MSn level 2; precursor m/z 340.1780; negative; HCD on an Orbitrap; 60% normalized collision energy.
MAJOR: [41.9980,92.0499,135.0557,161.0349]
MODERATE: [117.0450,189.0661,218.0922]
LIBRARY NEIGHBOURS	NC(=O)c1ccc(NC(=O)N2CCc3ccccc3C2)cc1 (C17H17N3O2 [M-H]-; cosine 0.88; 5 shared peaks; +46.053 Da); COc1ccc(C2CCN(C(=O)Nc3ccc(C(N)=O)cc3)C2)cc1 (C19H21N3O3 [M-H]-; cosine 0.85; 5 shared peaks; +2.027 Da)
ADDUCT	[M-H]-
FORMULA	C18H23N5O2
PRECURSOR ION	C18H22N5O2-
FRAGMENTS	189.0661 C10H9N2O2-; 161.0349 C8H5N2O2-; 92.0499 C6H6N-; 41.9980 CNO-
DIAGNOSTIC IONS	41.9980 = cyanate
GROUPS	amide, tertiary amine, benzene ring, imidazole
SMILES	CCn1cnc2c1CCN(C(C)C(=O)Nc1ccc(C(N)=O)cc1)C2
